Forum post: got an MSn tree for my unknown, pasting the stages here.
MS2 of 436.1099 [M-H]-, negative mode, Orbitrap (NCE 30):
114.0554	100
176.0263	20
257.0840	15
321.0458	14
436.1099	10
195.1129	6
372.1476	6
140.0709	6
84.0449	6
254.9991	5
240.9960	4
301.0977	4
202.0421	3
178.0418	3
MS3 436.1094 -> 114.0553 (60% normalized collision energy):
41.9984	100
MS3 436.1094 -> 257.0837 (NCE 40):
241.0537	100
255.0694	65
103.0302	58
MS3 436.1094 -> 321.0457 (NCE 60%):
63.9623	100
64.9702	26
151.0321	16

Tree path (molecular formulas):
C20H23ClN3O4S- -(C15H15ClN2O2S)-> C5H8NO2-
C20H23ClN3O4S- -(C5H9NO4S)-> C15H14ClN2-
C20H23ClN3O4S- -(C5H9NO2)-> C15H14ClN2O2S-
1. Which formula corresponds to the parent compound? C20H24ClN3O4S
2. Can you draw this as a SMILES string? CC1=C(c2cccc(Cl)c2)S(=O)(=O)N=C1N1CCC(NC(=O)C2CCCO2)CC1
3. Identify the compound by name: N-{1-[5-(3-CHLOROPHENYL)-4-METHYL-1,1-DIOXIDO-3-ISOTHIAZOLYL]-4-PIPERIDINYL}TETRAHYDRO-2-FURANCARBOXAMIDE
